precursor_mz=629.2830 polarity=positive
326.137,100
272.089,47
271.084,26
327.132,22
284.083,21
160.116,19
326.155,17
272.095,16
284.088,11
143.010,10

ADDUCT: [2M+Na]+
NEUTRAL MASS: 303.1471
FORMULA: C17H21NO4
FRAGMENTS: 326.137 C17H21NNaO4+; 284.088 C14H15NNaO4+; 272.089 C13H15NNaO4+
SMILES: CC1(C(=O)O)CCN(C(=O)c2ccccc2OCC2CC2)C1
INSTRUMENT: Bruker timsTOF Pro 2
COLLISION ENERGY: 60 eV
CCS: 232.4
